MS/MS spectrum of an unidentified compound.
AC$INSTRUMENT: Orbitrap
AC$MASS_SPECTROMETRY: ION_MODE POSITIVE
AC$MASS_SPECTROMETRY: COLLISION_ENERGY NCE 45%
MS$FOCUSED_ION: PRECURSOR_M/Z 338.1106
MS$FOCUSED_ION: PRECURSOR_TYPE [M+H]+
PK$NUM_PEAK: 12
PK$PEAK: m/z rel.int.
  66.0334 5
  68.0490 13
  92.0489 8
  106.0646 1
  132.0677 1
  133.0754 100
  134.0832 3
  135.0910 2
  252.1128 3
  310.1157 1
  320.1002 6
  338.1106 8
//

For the [M+H]+ case the neutral comes to 338.1106 - 1.0073 = 337.1033 Da.
Elemental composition C16H14F3N3O2 (-1.4 ppm, RDBE 10), picked from 39 formulas within 5 ppm.
Annotated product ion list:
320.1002 C16H13F3N3O+, loss of water (H2O)
133.0754 C8H9N2+, loss of C8H6F3NO2
92.0489 C6H6N+, loss of C10H9F3N2O2
Which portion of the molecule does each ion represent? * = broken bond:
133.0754 *c1cc(C)nc(C2CC2)n1
92.0489 *Nc1ccccc1*
Structure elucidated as Cc1cc(C(=O)Nc2ccccc2OC(F)(F)F)nc(C2CC2)n1; its formula is C16H14F3N3O2.
